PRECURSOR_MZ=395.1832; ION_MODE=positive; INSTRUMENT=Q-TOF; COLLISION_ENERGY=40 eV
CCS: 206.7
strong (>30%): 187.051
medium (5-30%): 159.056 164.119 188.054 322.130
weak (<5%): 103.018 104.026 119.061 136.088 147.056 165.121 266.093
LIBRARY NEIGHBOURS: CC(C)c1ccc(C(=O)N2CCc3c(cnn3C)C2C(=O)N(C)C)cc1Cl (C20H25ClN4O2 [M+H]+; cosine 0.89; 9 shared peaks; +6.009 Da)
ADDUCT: [M+H]+
CANDIDATE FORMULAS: C20H22N6O3 (+1.5 ppm), C25H24F2O2 (+3.8 ppm), C13H30F3N4O2PS (-5.1 ppm), C11H25F3N6O6 (-7.2 ppm), C19H29F3O3S (-7.7 ppm); 108 CHNOPSFCl formulas within 10 ppm
FORMULA: C20H22N6O3
FRAGMENTS: 322.130 C17H16N5O2+; 187.051 C10H7N2O2+; 164.119 C9H14N3+; 159.056 C9H7N2O+; 136.088 C7H10N3+; 103.018 C7H3O+
SMILES: Cc1noc(-c2ccc(C(=O)N3CCc4c(cnn4C)C3C(=O)N(C)C)cc2)n1
